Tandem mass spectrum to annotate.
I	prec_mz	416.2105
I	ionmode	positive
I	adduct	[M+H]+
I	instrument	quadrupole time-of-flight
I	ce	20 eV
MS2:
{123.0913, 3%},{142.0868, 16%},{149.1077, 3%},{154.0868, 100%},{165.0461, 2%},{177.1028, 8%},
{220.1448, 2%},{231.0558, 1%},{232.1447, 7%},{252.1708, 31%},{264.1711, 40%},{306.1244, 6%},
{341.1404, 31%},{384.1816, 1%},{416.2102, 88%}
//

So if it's [M+H]+, the molecule itself is 416.2105 - 1.0073 = 415.2032 Da.
Mass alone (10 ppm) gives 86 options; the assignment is C21H26FN5O3, error +3.0 ppm, RDBE 11.
Taking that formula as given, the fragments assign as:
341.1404 C18H18FN4O2+, loss of C3H9NO
264.1711 C14H22N3O2+, loss of C7H5FN2O
252.1708 C13H22N3O2+, loss of C8H5FN2O
154.0868 C8H12NO2+, loss of C13H15FN4O
142.0868 C7H12NO2+, loss of C14H15FN4O
Everything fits o1c(NCC2CC(=O)N(CCOC)C2c2cnn(C(C)C)c2)nc2cc(F)ccc12, a C21H26FN5O3 molecule.
